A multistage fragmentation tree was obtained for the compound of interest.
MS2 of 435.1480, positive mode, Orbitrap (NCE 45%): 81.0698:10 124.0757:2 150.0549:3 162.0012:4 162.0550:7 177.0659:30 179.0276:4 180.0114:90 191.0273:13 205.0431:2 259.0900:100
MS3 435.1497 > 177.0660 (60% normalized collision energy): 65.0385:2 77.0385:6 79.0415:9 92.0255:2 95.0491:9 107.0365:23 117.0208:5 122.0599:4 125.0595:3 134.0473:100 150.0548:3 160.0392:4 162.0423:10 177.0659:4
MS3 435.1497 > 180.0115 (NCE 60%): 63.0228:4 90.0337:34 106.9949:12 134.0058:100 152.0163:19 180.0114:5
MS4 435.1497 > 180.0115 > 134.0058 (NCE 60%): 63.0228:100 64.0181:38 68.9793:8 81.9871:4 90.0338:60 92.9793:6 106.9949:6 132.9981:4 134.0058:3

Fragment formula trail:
C23H23N4O3S+ -(C14H14N2OS)-> C9H9N2O2+
{"adduct": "[M+H]+", "formula": "C23H22N4O3S", "smiles": "c1cccc2sc(C(=O)N3CCC(Cn4cnc5cc(OC)ccc5c4=O)CC3)nc12"}
